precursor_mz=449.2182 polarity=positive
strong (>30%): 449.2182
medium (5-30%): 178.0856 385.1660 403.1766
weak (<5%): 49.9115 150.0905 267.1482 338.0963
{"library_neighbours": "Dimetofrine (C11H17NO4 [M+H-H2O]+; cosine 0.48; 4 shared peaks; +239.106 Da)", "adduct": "[M+H]+", "formula": "C25H28N4O4", "precursor_ion": "C25H29N4O4+", "fragments": "403.1766 C23H23N4O3+, 385.1660 C23H21N4O2+", "smiles": "CCOC(=O)c1nn(-c2ccc(C)cc2)c(=O)cc1N1CCN(c2ccccc2OC)CC1", "instrument": "Orbitrap ID-X", "collision_energy": "20% (normalized)"}
